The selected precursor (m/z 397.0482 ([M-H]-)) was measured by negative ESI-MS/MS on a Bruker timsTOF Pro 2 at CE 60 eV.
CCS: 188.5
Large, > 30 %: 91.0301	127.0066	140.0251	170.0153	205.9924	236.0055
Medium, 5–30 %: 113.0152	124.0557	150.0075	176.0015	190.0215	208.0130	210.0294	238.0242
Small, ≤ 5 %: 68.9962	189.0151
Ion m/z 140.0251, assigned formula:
C8H2N3-
Q: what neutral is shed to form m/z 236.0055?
C7H9ClFN
Write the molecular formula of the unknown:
C17H11ClF4N4O
Which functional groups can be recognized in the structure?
amide; benzene ring; pyridine; pyrazole; trifluoromethyl; aryl fluoride; aryl chloride
Candidate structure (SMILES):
Cc1cc(F)cc(NC(=O)c2cnn(-c3ncccc3Cl)c2C(F)(F)F)c1
